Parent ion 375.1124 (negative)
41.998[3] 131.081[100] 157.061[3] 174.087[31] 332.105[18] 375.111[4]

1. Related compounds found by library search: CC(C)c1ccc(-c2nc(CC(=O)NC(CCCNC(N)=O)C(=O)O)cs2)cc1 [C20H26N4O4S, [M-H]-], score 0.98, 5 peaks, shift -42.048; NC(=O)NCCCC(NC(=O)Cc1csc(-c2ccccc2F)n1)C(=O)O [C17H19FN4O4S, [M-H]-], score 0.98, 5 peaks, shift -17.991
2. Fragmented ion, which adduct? [M-H]-
3. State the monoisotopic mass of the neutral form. 376.1205
4. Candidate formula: C17H20N4O4S
5. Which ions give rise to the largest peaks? 332.105 C16H18N3O3S-; 174.087 C6H12N3O3-; 131.081 C5H11N2O2-
6. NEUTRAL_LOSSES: CHNO (isocyanic acid) to 332.105
7. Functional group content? carboxylic acid, amide, urea, benzene ring, thiazole
8. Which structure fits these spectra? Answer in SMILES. NC(=O)NCCCC(NC(=O)Cc1csc(-c2ccccc2)n1)C(=O)O
9. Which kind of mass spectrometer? Orbitrap ID-X
10. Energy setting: NCE 20/30/60 merged
